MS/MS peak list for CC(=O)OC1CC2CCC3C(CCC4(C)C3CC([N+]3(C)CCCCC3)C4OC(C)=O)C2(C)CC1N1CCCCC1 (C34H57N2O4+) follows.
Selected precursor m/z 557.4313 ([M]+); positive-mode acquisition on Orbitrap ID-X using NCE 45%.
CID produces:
strong (>30%): 100.112 [C6H14N+]
medium (5-30%): 356.294 [C24H38NO+] 338.284 [C24H36N+] 84.080 [C5H10N+] 98.096 [C6H12N+]
weak (<5%): 398.306 [C26H40NO2+] 124.112 [C8H14N+] 86.096 [C5H12N+] 557.431 [C34H57N2O4+] 182.117 [C10H16NO2+] 142.122 [C8H16NO+]
